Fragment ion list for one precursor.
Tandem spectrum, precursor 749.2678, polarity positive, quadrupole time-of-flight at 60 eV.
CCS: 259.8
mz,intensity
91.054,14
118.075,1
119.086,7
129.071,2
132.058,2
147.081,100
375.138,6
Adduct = [2M+H]+
Formula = C19H22N2O4S
Smiles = S(=O)(=O)(NCC1CCOc2ccccc21)c1ccc(C(=O)N(C)C)cc1
Name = 4-{[(3,4-dihydro-2H-1-benzopyran-4-yl)methyl]sulfamoyl}-N,N-dimethylbenzamide
